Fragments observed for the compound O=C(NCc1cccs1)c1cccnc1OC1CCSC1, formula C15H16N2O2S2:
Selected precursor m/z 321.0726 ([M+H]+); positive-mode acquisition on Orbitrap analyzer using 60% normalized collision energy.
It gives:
182.9451; 8 / 97.0109; 100 / 87.0265; 60 / 85.0109; 5 / 53.0388; 3 / 44.9795; 11
